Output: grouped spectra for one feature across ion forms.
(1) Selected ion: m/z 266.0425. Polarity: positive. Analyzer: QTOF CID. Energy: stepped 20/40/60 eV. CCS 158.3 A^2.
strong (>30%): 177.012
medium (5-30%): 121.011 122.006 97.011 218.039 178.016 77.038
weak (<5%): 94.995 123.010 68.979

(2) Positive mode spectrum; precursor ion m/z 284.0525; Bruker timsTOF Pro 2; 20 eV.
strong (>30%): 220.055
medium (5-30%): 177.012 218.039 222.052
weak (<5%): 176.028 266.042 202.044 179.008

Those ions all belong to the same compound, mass 283.0458 from 266.0425 as [M+H-H2O]+, 283.0452 from 284.0525 as [M+H]+.
Identify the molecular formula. C11H13N3O2S2. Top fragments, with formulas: from the [M+H]+ precursor, 266.042 C11H12N3OS2+, 220.055 C10H10N3OS+, 218.039 C10H8N3OS+, 177.012 C8H5N2OS+, 176.028 C8H6N3S+. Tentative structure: CS(=O)CCNC(=O)c1cc(-c2cccs2)n[nH]1.
